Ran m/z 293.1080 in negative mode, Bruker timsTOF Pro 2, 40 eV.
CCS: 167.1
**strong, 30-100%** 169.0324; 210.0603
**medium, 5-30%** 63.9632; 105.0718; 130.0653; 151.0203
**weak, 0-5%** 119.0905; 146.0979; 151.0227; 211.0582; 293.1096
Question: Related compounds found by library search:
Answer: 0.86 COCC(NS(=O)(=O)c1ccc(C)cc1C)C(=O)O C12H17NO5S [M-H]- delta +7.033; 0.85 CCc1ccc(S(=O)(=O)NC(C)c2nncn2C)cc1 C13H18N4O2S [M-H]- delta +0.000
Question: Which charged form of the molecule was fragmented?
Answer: [M-H]-
Question: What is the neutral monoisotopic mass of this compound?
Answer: 294.1150
Question: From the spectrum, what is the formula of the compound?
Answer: C13H18N4O2S
Question: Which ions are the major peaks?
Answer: 210.0603 C10H12NO2S-, 169.0324 C8H9O2S-, 105.0718 C8H9-, 63.9632 O2S-
Question: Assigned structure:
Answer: Cc1ccc(C)c(S(=O)(=O)NC(C)c2nncn2C)c1
Question: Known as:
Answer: 2,5-dimethyl-N-[1-(4-methyl-4H-1,2,4-triazol-3-yl)ethyl]benzene-1-sulfonamide
